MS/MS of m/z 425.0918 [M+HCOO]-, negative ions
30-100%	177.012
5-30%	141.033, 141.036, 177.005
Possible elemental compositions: C21H17ClN2O3 (+2.2 ppm), C11H15ClF2N8O3 (+3.2 ppm), C14H11F3N8O2 (-5.5 ppm), C9H19F3N6O3S2 (+6.3 ppm); 166 CHNOPSFCl formulas within 10 ppm. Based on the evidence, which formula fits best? C21H17ClN2O3. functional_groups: amide; benzene ring; aryl chloride. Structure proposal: NC(=O)C1Cc2ccccc2N1C(=O)COc1ccc(Cl)c2ccccc12. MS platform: Bruker timsTOF Pro 2. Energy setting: 60 eV. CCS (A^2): 202.1.
